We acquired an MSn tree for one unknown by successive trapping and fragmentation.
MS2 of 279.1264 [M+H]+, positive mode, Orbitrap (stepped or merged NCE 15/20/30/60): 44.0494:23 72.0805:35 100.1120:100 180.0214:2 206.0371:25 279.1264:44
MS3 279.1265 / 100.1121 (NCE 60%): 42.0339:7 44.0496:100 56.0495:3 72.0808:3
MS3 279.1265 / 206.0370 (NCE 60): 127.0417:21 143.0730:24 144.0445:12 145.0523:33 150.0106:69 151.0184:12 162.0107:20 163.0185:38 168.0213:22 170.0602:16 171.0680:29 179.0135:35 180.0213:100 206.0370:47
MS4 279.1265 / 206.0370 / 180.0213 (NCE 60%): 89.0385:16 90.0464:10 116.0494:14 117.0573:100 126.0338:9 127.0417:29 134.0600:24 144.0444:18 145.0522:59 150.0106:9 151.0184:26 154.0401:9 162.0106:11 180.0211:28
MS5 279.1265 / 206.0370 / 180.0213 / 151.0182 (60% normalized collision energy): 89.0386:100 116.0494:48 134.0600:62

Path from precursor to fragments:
C15H20ClN2O+, minus C9H6ClNO gives C6H14N+
C15H20ClN2O+, minus C4H11N gives C11H9ClNO+, minus C2H2 gives C9H7ClNO+, minus CHO gives C8H6ClN+
formula: C15H19ClN2O
name: 2-((5-Chloroquinolin-8-yl)oxy)-N,N-diethylethan-1-amine
smiles: CCN(CC)CCOc1ccc(Cl)c2cccnc12
